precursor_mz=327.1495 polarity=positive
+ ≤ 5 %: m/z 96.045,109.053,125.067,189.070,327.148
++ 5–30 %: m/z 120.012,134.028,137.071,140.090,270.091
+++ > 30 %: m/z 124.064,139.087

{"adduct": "[M+H]+", "candidate_formulas": "C10H21F2N6O2P (-2.9 ppm), C14H22N4O3S (+2.9 ppm), C10H22N4O8 (-4.7 ppm), C9H23ClN8OS (+5.6 ppm), C15H23N2O4P (+8.2 ppm); 42 CHNOPSFCl formulas within 10 ppm", "formula": "C14H22N4O3S", "fragments": "270.091 C11H16N3O3S+, 189.070 C7H13N2O2S+, 139.087 C7H11N2O+, 137.071 C7H9N2O+, 134.028 C4H8NO2S+, 124.064 C6H8N2O+, 120.012 C3H6NO2S+, 96.045 C5H6NO+", "rdbe": "6", "smiles": "CN(C)c1ncccc1OC1CCN(S(=O)(=O)N2CCC2)C1", "instrument": "Bruker timsTOF Pro 2", "collision_energy": "40 eV", "ccs": "167.5"}
